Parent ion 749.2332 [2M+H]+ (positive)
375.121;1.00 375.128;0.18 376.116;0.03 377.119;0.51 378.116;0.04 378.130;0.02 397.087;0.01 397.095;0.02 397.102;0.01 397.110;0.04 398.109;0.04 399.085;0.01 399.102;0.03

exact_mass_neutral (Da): 374.1146
Which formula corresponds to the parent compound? C18H19ClN4O3
MS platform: Bruker timsTOF Pro 2
Energy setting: 20 eV
